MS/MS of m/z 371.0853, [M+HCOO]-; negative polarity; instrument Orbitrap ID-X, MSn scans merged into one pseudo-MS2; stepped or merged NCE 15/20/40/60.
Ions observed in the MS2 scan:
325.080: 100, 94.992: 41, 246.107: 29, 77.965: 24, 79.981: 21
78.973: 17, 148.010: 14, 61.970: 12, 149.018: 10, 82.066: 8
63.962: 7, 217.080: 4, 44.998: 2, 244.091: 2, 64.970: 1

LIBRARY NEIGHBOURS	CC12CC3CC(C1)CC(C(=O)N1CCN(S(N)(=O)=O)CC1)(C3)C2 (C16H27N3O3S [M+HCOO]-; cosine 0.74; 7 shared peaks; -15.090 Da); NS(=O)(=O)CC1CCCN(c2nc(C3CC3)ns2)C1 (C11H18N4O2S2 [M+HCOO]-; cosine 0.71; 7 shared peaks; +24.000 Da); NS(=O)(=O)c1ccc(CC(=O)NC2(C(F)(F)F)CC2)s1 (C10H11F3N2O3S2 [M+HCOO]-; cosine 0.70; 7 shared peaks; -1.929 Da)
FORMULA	C13H18N4O2S2
PRECURSOR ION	C14H19N4O4S2-
FRAGMENTS	325.080 C13H17N4O2S2-; 246.107 C13H16N3S-; 148.010 C7H4N2S-; 94.992 H3N2O2S-; 79.981 H2NO2S-; 78.973 HNO2S-; 77.965 NO2S-; 61.970 NOS-
SMILES	NS(=O)(=O)NCC1CCCN(c2nc3ccccc3s2)C1
